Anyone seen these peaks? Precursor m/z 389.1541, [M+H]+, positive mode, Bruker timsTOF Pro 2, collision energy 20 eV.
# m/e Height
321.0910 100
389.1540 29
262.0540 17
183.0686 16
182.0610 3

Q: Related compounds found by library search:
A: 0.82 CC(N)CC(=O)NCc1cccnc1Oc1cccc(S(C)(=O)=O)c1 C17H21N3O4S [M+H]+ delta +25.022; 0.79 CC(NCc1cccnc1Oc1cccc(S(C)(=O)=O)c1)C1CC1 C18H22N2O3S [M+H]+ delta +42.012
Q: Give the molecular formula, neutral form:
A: C20H24N2O4S
Q: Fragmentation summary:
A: 321.0910 C15H17N2O4S+; 262.0540 C13H12NO3S+
Q: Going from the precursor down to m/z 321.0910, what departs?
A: C5H8
Q: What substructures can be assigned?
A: sulfone, secondary amine, benzene ring, pyridine
Q: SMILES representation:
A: CS(=O)(=O)c1cccc(Oc2ncccc2CNC2COC3(CCC3)C2)c1
Q: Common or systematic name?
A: N-{[2-(3-methanesulfonylphenoxy)pyridin-3-yl]methyl}-5-oxaspiro[3.4]octan-7-amine
